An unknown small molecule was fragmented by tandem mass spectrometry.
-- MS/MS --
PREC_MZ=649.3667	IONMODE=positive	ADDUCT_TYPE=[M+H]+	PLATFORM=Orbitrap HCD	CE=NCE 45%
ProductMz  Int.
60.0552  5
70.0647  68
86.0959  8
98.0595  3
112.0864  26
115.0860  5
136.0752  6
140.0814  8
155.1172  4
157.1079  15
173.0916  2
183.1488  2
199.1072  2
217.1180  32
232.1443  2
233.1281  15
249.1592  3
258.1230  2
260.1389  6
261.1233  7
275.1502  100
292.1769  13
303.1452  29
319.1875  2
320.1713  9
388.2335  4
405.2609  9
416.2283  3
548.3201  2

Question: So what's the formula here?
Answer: C30H48N8O8
Question: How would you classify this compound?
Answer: Polypeptides
Question: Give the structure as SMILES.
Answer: CC(C)CC(NC(=O)C(Cc1ccc(O)cc1)NC(=O)C(N)CCCN=C(N)N)C(=O)N1CCCC1C(=O)NC(C(=O)O)C(C)O
Question: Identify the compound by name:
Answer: proctolin
